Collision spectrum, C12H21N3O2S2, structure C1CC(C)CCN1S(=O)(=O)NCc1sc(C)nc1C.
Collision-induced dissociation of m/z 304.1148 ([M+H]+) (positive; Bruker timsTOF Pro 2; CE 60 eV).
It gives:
205.0107 | 6 / 141.0485 | 19 / 139.0328 | 21 / 127.0447 | 100 / 126.0376 | 38 / 113.0298 | 41 / 112.0218 | 7 / 108.0687 | 5 / 100.1129 | 14 / 100.0220 | 17 / 98.0065 | 17 / 80.0502 | 6 / 73.0110 | 6 / 72.0030 | 6 / 70.9956 | 17 / 67.0424 | 12
CCS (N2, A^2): 171.8
